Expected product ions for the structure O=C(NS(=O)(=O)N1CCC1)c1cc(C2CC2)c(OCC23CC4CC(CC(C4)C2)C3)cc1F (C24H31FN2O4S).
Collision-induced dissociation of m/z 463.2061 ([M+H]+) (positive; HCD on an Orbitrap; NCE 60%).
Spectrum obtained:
67.0541 3
81.0697 5 C6H9+
93.0698 10 C7H9+
107.0854 6 C8H11+
121.1011 4 C9H13+
149.1325 100 C11H17+
